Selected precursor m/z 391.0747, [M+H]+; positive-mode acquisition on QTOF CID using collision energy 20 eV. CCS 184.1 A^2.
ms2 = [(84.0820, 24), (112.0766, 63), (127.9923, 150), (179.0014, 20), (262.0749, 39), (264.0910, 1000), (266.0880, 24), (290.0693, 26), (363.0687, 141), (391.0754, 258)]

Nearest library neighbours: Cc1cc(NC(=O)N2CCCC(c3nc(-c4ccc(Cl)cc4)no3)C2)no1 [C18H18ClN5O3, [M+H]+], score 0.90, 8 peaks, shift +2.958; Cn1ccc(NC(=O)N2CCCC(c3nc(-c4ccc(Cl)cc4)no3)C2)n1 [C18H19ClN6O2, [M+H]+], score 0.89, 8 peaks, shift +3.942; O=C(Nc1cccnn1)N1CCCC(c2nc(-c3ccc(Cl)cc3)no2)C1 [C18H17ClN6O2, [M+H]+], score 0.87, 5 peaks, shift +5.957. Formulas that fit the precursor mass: C16H15ClN6O2S (+2.2 ppm), C18H13ClF2N4O2 (-5.3 ppm), C13H21ClF2N2O3S2 (+6.2 ppm); 207 CHNOPSFCl formulas within 10 ppm. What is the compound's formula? C16H15ClN6O2S. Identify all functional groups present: urea, benzene ring, piperidine, aryl chloride. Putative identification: 3-[3-(4-chlorophenyl)-1,2,4-oxadiazol-5-yl]-N-(1,2,3-thiadiazol-5-yl)piperidine-1-carboxamide. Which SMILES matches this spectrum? O=C(Nc1cnns1)N1CCCC(c2nc(-c3ccc(Cl)cc3)no2)C1.
